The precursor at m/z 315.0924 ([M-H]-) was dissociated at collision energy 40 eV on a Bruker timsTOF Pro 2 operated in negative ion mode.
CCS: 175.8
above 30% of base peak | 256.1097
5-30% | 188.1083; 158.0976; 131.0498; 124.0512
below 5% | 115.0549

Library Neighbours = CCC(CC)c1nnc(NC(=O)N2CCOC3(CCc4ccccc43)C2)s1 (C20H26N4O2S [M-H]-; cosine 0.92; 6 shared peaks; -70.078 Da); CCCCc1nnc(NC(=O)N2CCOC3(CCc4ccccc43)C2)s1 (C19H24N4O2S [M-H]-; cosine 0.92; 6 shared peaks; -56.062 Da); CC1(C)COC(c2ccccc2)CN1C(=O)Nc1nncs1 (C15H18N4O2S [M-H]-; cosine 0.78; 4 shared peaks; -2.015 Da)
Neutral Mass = 316.0994
Candidate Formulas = C15H16N4O2S (+0.9 ppm), C10H19F3N4S2 (-2.0 ppm), C17H17ClN2O2 (+5.8 ppm), C14H21Cl2F3 (+7.7 ppm), C8H16F3N6O2P (-8.8 ppm); 59 CHNOPSFCl formulas within 10 ppm
Formula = C15H16N4O2S
Precursor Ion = C15H15N4O2S-
Smiles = C1Cc2ccccc2C12CN(C(=O)Nc1nncs1)CCO2
Name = N-(1,3,4-thiadiazol-2-yl)-2,3-dihydrospiro[indene-1,2'-morpholine]-4'-carboxamide
